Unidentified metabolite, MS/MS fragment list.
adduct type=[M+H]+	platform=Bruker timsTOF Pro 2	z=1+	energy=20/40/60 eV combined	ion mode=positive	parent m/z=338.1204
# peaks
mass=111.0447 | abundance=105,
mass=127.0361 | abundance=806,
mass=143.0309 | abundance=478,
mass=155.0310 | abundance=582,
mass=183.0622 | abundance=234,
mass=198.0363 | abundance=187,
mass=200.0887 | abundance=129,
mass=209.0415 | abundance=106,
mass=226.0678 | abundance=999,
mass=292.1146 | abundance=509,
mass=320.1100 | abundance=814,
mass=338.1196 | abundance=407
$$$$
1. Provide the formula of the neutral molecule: C17H17F2NO4
2. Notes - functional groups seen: carboxylic acid, amide, benzene ring, pyrrolidine, aryl fluoride
3. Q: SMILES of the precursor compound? O=C(O)C1(C(=O)N2CCC(Oc3cc(F)cc(F)c3)C2)CC=CC1
4. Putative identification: 1-[3-(3,5-difluorophenoxy)pyrrolidine-1-carbonyl]cyclopent-3-ene-1-carboxylic acid
